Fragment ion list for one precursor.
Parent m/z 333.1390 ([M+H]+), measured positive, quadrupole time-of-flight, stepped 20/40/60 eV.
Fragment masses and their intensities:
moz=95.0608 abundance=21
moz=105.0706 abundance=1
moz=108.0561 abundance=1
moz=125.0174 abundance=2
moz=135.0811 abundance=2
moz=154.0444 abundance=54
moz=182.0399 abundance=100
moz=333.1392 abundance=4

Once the [M+H]+ adduct is accounted for, M = 333.1390 - 1.0073 = 332.1317 Da.
Elemental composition C16H20N4O2S (+3.1 ppm, RDBE 9), picked from 64 formulas within 10 ppm.
Diagnostic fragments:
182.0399 C7H8N3OS+, loss of C9H13NO
154.0444 C6H8N3S+, loss of C10H13NO2
95.0608 C5H7N2+, loss of C11H14N2O2S
Which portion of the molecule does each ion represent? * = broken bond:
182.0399 *C(=O)CSc1nc(C)cc(N)n1
154.0444 *CSc1nc(C)cc(N)n1
95.0608 *c1cc(C)nc(*)n1
Pretty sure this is COc1ccccc1CCNC(=O)CSc1nc(C)cc(N)n1 - formula checks out as C16H20N4O2S.
